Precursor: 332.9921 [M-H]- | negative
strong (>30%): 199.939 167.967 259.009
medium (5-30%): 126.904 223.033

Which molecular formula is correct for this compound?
C15H11ClN2OS2
Main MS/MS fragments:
199.939 C7H3ClNS2-; 167.967 C7H3ClNS-
Assigned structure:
O=C(CSc1nc2cc(Cl)ccc2s1)Nc1ccccc1
Instrument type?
Orbitrap ID-X
Which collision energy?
60% (normalized)
